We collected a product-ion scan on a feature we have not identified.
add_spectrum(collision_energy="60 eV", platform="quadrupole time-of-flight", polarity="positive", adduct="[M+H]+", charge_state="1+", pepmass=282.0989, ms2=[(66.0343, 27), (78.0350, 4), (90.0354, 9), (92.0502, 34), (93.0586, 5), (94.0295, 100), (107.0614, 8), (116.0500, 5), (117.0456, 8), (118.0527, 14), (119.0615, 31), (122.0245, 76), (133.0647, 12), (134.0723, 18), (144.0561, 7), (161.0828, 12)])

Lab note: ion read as [M+H]+, so M = 282.0989 - 1.0073 = 281.0916 Da.
Of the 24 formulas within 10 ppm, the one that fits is C14H11N5O2 (+1.2 ppm, RDBE 12).
Given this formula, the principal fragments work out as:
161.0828 C8H9N4+, loss of C6H3NO2
122.0245 C6H4NO2+, loss of C8H8N4
94.0295 C5H4NO+, loss of C9H8N4O
92.0502 C6H6N+, loss of C8H6N4O2
66.0343 C4H4N+, loss of C10H8N4O2
We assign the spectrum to 6-hydroxy-N-[3-(4H-1,2,4-triazol-3-yl)phenyl]pyridine-3-carboxamide, formula C14H11N5O2, SMILES O=C(Nc1cccc(-c2nnc[nH]2)c1)c1ccc(O)nc1.
